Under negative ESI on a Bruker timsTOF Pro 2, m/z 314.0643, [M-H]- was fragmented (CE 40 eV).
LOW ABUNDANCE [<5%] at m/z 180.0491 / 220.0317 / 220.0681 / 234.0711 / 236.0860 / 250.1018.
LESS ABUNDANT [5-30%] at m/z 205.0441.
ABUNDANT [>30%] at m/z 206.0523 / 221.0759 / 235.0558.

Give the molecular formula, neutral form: C12H17N3O3S2. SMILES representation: S(=O)(=O)(Cc1nc2sc(C(C)(C)C)cc2c(=O)[nH]1)NC.
